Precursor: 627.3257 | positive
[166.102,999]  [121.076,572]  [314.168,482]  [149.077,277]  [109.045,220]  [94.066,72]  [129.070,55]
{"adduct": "[2M+H]+", "formula": "C18H20FN3O", "diagnostic_ions": "109.045 = fluorobenzyl", "groups": "amide, benzene ring, pyrazole, aryl fluoride", "smiles": "O=C(C1CCc2[nH]ncc2C1)N1CC(Cc2ccccc2F)C1", "instrument": "Bruker timsTOF Pro 2", "collision_energy": "60 eV", "ccs": "256.3"}
